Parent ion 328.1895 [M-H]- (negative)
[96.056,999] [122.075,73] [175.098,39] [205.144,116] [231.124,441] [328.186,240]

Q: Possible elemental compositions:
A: C16H23N7O (+1.1 ppm), C15H27N3O5 (+5.2 ppm), C10H28ClN7O3 (+7.8 ppm); 23 CHNOPSFCl formulas within 10 ppm
Q: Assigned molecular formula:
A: C16H23N7O
Q: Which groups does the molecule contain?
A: urea, piperidine, pyrazole, pyrimidine
Q: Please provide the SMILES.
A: CCc1cc(N2CCC(NC(=O)Nc3cnn(C)c3)CC2)ncn1
Q: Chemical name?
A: 1-[1-(6-ethylpyrimidin-4-yl)piperidin-4-yl]-3-(1-methyl-1H-pyrazol-4-yl)urea
Q: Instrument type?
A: Bruker timsTOF Pro 2
Q: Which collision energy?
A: stepped 20/40/60 eV
Q: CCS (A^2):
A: 194.8
